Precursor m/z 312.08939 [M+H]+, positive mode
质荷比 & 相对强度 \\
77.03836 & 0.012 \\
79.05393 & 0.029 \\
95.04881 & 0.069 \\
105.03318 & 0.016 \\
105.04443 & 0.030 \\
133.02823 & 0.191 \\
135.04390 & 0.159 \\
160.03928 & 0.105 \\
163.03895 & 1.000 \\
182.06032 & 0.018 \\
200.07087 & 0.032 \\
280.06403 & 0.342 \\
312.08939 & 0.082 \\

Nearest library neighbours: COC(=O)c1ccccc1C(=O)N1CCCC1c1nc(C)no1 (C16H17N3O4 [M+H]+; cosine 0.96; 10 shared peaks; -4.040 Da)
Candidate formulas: C8H15F5N3O2P (-0.3 ppm), C9H18ClN5O3S (+0.7 ppm), C14H17NO5S (-2.0 ppm), C10H13F4N5S (-2.1 ppm), C8H16F3NO8 (-2.2 ppm); 22 CHNOPSFCl formulas within 5 ppm
What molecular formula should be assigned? C14H17NO5S
Which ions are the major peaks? 280.06403 C13H14NO4S+; 163.03895 C9H7O3+; 133.02823 C8H5O2+
Characteristic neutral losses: CH4O (methanol) to 280.06403
Give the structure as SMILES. c1cccc(C(=O)N2CCC(S(C)(=O)=O)C2)c1C(=O)OC
Instrument: Orbitrap ID-X
Collision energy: merged NCE 15/20/60
